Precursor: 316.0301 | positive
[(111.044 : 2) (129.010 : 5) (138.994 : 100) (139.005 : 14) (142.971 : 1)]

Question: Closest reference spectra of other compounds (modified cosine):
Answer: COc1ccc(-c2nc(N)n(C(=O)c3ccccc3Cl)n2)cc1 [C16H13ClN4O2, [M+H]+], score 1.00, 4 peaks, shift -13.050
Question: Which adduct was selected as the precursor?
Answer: [M+H]+
Question: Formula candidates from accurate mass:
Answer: C15H10ClN3OS (-1.5 ppm), C7H13F4NO4S2 (+1.9 ppm), C11H13Cl2F2NO3 (-3.9 ppm); 35 CHNOPSFCl formulas within 5 ppm
Question: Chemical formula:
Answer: C15H10ClN3OS
Question: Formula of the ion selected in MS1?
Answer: C15H11ClN3OS+
Question: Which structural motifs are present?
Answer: amide, benzene ring, aryl chloride
Question: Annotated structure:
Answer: O=C(Nc1nc(-c2ccccc2)ns1)c1ccccc1Cl
Question: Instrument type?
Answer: Orbitrap ID-X
Question: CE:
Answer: NCE 60%
